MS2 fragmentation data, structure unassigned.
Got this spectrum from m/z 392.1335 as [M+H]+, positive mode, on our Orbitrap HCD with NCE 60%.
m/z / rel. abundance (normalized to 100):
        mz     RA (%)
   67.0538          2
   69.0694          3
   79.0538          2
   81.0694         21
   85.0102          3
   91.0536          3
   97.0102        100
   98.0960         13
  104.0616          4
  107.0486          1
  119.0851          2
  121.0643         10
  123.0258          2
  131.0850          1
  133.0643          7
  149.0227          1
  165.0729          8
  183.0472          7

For [M+H]+ the neutral molecule weighs 392.1335 - 1.0073 = 391.1262.
Formula: C20H25NO3S2, -3.5 ppm, RDBE 9 (one of 67 candidates at 5 ppm).
Diagnostic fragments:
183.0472 C9H11O2S+, loss of C11H15NOS
165.0729 C10H13S+, loss of C10H13NO3S
133.0643 C9H9O+, loss of C11H17NO2S2
121.0643 C8H9O+, loss of C12H17NO2S2
98.0960 C6H12N+, loss of C14H14O3S2
97.0102 C5H5S+, loss of C15H21NO3S
81.0694 C6H9+, loss of C14H17NO3S2
Substructures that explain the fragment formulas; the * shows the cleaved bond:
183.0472 *CCc1ccc(S(C)(=O)=O)cc1
165.0729 *CC1(c2cccs2)CCCC1
133.0643 *C(=O)CCc1ccc(*)cc1
98.0960 *NCC1(*)CCCC1
Verdict: CS(=O)(=O)c1ccc(CCC(=O)NCC2(c3cccs3)CCCC2)cc1 (formula C20H25NO3S2).
Heads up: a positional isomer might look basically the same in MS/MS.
